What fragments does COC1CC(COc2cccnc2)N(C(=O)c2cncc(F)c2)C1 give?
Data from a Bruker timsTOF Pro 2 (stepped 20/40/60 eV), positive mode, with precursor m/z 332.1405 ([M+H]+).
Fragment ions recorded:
<mz>237.104 124.020 96.025 110.040 137.052 165.047</mz>
<ab>999 232 191 48 37 21</ab>
<assignment>"C12H14FN2O2+" "C6H3FNO+" "C5H3FN+" "" "C7H6FN2+" "C8H6FN2O+"</assignment>
